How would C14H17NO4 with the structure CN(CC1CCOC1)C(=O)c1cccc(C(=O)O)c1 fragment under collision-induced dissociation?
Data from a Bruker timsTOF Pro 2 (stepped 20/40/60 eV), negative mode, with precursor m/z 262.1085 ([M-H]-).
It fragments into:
BIG PEAKS: [134.0614	218.1188	262.1098]
MID-SIZE PEAKS: [77.0398]
SMALL PEAKS: [121.0294]
CCS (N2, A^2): 167.0
